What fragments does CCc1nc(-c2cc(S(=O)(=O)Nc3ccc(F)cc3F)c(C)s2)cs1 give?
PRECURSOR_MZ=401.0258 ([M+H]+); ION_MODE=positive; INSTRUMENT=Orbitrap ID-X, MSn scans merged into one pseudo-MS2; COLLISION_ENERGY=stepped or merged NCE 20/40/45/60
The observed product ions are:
Dominant (30-100%): m/z 194.0091 [C9H8NS2+], 401.0254 [C16H15F2N2O2S3+]
Intermediate (5-30%): m/z 97.0106 [C5H5S+], 117.0572, 121.0105, 152.9826, 160.0215, 161.0293, 162.0371, 176.0528, 208.0249 [C10H10NS2+], 209.0327 [C10H11NS2+]
Minor (0-5%): m/z 68.9792 [C3HS+], 89.0384, 109.0105, 130.0650, 131.0728, 140.9826, 149.0293, 153.9904
